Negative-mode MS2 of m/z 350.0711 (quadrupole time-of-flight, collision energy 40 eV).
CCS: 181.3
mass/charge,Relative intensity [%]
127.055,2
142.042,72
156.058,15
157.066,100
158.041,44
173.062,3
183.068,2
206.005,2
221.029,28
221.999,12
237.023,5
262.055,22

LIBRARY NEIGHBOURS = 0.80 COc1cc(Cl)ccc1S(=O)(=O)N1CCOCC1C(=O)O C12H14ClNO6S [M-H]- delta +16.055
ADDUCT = [M-H]-
FORMULA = C16H17NO6S
FRAGMENTS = 262.055 C13H12NO3S-, 221.029 C11H9O3S-, 157.066 C11H9O-, 156.058 C11H8O-, 142.042 C10H6O-
SMILES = OC(=O)C1COCCN1S(=O)(=O)c1ccc(OC)c2ccccc12
